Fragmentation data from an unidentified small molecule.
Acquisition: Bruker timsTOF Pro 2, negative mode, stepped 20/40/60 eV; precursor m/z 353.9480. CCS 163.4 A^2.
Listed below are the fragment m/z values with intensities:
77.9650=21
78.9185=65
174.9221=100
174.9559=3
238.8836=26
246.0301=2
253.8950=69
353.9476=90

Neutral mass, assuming [M-H]-: 353.9480 + 1.0073 = 354.9553 Da.
Allowing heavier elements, C10H14BrNO4S2 fits at +1.4 ppm (RDBE 4).
Identify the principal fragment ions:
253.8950 C5H5BrNO2S2-, loss of C5H8O2
238.8836 C5H4BrO2S2-, loss of C5H9NO2
174.9221 C5H4BrS-, loss of C5H9NO4S
78.9185 Br-, loss of C10H13NO4S2; bromide
77.9650 NO2S-, loss of C10H13BrO2S
Record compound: (2S)-2-(3-bromo-5-methylthiophene-2-sulfonamido)-3-methylbutanoic acid [C10H14BrNO4S2] s1c(C)cc(Br)c1S(=O)(=O)NC(C(=O)O)C(C)C
Why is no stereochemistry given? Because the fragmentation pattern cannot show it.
